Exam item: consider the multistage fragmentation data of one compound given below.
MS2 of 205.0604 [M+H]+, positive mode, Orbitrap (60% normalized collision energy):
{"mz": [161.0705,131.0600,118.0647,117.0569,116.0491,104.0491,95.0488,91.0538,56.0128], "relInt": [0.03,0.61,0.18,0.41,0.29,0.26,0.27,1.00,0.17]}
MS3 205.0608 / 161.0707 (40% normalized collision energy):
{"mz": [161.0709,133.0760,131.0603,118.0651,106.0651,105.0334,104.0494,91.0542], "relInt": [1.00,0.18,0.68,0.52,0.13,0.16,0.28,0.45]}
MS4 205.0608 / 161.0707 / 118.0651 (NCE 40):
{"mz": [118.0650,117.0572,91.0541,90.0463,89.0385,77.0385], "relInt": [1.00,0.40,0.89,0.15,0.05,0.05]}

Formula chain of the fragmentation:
C10H9N2O3+, minus CO2 gives C9H9N2O+, minus CHNO gives C8H8N+
formula	C10H8N2O3
smiles	O=C(O)c1ccc(-n2cc[nH]c2=O)cc1
